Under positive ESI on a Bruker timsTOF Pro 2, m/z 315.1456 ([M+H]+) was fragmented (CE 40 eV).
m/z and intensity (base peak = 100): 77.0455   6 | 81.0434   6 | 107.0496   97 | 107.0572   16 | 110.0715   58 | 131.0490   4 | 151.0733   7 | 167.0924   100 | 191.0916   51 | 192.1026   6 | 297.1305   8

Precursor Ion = C16H19N4O3+
Fragments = 167.0924 C7H11N4O+; 110.0715 C5H8N3+; 107.0496 C7H7O+
Formula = C16H18N4O3
Rdbe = 10
Groups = amide, lactam, phenol, benzene ring, pyrazole
Smiles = CN1CCn2nc(NC(=O)CCc3ccc(O)cc3)cc2C1=O
Name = 3-(4-hydroxyphenyl)-N-{5-methyl-4-oxo-4H,5H,6H,7H-pyrazolo[1,5-a]pyrazin-2-yl}propanamide
